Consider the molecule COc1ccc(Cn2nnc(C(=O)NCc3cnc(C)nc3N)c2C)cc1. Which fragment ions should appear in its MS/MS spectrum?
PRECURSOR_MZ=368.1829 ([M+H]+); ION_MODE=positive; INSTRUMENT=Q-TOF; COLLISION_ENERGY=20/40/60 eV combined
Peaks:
77.040|3 C6H5+, 81.046|7 C4H5N2+, 91.055|3 C7H7+, 121.066|73 C8H9O+, 123.080|13 C8H11O+, 137.083|2 C6H9N4+, 149.083|2 C7H9N4+, 165.078|8 C7H9N4O+, 219.112|6, 368.185|100 C18H22N7O2+
Ion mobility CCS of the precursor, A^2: 199.4
